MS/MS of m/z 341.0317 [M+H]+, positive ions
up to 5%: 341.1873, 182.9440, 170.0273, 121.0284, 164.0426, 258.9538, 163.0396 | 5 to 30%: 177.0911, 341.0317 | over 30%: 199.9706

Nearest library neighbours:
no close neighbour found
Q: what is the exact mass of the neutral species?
340.0245
What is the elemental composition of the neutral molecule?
C14H17BrN2OS
Which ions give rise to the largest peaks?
199.9706 C7H7BrNO+, 182.9440 C7H4BrO+
MS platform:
Orbitrap ID-X
Energy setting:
NCE 20%
